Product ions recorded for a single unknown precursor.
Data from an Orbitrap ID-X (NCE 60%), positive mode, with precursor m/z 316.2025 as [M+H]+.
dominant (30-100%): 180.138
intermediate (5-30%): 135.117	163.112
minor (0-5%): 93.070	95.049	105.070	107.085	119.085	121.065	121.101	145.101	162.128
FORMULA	C18H25N3O2
NAME	Saxagliptin
SMILES	C1(C#N)CC2CC2N1C(=O)C(N)C12CC3CC(CC(O)(C3)C1)C2
